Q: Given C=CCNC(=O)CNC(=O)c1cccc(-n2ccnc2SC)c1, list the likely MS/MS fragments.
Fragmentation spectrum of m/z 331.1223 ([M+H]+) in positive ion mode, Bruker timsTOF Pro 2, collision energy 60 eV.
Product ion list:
    Peak m/z       Height   assignment
     116.050           17       C8H6N+
     130.066            8
     148.022           10
     156.069           10
     174.026           56     C9H6N2S+
     175.033           70     C9H7N2S+
     189.048            8    C10H9N2S+
     190.057          100   C10H10N2S+
     203.029           22   C10H7N2OS+
     217.044            6   C11H9N2OS+
     218.040            8   C10H8N3OS+
     230.040           15   C11H8N3OS+
     246.070            9  C12H12N3OS+
